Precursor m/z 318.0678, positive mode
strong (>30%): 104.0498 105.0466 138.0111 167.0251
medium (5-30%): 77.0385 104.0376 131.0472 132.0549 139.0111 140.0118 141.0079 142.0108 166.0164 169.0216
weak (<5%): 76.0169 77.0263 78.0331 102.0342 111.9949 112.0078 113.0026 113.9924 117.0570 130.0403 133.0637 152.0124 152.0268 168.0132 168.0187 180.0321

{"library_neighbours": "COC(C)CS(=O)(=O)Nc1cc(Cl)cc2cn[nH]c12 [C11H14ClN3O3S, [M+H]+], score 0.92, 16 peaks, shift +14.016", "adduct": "[M+H]+", "neutral_mass": "317.0601", "formula": "C12H16ClN3O3S", "diagnostic_ions": "77.0385 = phenyl", "smiles": "O=S(=O)(CC(CC)OC)Nc1ccc(Cl)c2cn[nH]c12", "instrument": "Bruker timsTOF Pro 2", "collision_energy": "60 eV", "ccs": "169.1"}
